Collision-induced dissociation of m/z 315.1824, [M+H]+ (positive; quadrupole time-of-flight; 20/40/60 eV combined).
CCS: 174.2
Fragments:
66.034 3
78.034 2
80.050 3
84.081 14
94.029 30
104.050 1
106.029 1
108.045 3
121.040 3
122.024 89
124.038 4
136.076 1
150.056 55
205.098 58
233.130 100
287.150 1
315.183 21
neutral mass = 314.1743
precursor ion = C17H23N4O2+
fragments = 233.130 C13H17N2O2+; 205.098 C11H13N2O2+; 122.024 C6H4NO2+
formula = C17H22N4O2
rdbe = 9
groups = amide, pyridine, pyrrolidine, pyrazole
smiles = CCOc1ncccc1C(=O)N1CCCC1Cn1cc(C)cn1
